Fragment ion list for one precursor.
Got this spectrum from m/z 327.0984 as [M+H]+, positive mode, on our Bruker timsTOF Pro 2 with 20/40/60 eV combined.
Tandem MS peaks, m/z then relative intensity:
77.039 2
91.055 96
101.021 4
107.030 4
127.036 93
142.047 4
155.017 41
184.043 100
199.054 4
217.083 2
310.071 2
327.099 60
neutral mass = 326.0901
precursor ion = C15H17F2N2O2S+
fragments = 184.043 C8H10NO2S+; 155.017 C7H7O2S+; 127.036 C7H5F2+
formula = C15H16F2N2O2S
rdbe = 8
groups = secondary amine, sulfonamide, benzene ring, aryl fluoride
name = 3-({[(2,5-difluorophenyl)methyl]amino}methyl)-N-methylbenzene-1-sulfonamide
smiles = CNS(=O)(=O)c1cccc(CNCc2cc(F)ccc2F)c1
